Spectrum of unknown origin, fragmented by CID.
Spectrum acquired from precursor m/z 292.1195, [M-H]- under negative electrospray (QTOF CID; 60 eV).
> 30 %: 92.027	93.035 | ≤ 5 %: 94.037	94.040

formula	C15H19NO5
smiles	O=C(O)c1ccc(OCCNC(=O)C2CCCCO2)cc1
